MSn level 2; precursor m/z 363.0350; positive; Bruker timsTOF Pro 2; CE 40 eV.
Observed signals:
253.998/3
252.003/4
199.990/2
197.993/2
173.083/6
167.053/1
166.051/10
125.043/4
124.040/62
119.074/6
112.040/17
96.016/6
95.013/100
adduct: [M+H]+
formula: C16H15BrN2O3
groups: amide, benzene ring, furan, aryl bromide
name: N-[3-(5-bromo-2,3-dihydro-1H-indol-1-yl)-3-oxopropyl]furan-2-carboxamide
smiles: O=C(NCCC(=O)N1CCc2cc(Br)ccc21)c1ccco1
